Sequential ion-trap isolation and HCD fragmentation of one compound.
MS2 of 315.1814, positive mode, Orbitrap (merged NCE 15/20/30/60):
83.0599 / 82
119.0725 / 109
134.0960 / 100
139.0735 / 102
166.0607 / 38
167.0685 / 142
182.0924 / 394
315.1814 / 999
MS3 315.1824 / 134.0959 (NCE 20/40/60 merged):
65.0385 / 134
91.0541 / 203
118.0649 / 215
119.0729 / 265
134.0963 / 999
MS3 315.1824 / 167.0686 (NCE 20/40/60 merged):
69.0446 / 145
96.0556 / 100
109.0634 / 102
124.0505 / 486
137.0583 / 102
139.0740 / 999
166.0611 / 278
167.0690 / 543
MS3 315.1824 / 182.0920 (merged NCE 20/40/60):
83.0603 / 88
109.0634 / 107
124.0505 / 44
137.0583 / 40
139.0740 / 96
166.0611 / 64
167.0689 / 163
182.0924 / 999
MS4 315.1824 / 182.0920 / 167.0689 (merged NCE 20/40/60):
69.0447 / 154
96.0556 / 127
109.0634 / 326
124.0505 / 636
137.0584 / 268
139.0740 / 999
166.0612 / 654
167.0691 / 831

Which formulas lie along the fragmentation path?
C17H23N4O2+, minus C8H11N3O2 gives C9H12N+
C17H23N4O2+, minus C10H14N gives C7H9N3O2+
C17H23N4O2+, minus C9H11N gives C8H12N3O2+, minus CH3 gives C7H9N3O2+
Adduct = [M+H]+
Formula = C17H22N4O2
Smiles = COc1cc(OC)nc(N2CCN(c3cccc(C)c3)CC2)n1
